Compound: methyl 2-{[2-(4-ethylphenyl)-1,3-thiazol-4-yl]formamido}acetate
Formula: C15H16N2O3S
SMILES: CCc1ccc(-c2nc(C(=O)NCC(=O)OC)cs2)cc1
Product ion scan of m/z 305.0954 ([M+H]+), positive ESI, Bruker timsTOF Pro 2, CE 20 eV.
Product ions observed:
{m/z 216.049, intensità 100 / m/z 245.075, intensità 42 / m/z 305.096, intensità 26 / m/z 259.091, intensità 9 / m/z 234.059, intensità 6 / m/z 273.070, intensità 3 / m/z 287.085, intensità 3}
CCS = 174.2
